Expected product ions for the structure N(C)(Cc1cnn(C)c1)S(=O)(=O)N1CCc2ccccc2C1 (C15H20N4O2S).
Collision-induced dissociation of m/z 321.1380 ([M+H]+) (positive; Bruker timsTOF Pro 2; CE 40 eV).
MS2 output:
BEGIN PEAKS
124.088(999)
95.061(670)
132.081(670)
130.066(294)
108.012(278)
117.058(123)
110.072(117)
239.085(99)
96.068(81)
105.071(56)
97.076(56)
196.044(53)
115.055(31)
83.061(31)
END PEAKS
Ion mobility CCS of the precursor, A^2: 177.7
